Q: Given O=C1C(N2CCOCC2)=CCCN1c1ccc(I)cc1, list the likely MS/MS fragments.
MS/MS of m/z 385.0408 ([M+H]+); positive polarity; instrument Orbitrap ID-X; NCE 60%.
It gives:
m/z	Rel. Int.	ion
55.0542	15	C4H7+
67.0416	10	C4H5N+
82.0650	58	C5H8N+
94.0650	16	C6H8N+
96.0806	15	C6H10N+
105.0571	18	C7H7N+
110.0599	16	C6H8NO+
171.0915	100	C11H11N2+
185.1071	11	C12H13N2+
186.1150	38	C12H14N2+
231.9615	16	C7H7IN+
313.0191	26	C12H14IN2+
